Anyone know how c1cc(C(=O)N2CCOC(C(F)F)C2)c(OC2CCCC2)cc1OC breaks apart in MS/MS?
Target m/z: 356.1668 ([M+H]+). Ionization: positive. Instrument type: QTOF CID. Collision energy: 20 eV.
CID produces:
strong (>30%): 288.1049
medium (5-30%): 151.0396 219.1023
weak (<5%): 356.1674
Collision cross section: 180.9
